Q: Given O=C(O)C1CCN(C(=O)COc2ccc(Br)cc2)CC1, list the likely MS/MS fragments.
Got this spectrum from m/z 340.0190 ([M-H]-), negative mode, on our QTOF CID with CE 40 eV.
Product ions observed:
238.0240:0.02; 170.9447:1.00; 128.0715:0.51; 78.9194:0.16
